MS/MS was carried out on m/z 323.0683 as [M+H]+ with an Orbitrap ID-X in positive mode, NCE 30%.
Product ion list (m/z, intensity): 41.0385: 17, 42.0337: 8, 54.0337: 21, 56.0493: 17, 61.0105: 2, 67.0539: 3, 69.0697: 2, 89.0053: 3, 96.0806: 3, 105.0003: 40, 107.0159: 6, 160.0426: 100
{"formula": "C12H13F3N2O3S", "smiles": "O=S(=O)(C1CC1)N1CC(Oc2ccnc(C(F)(F)F)c2)C1"}
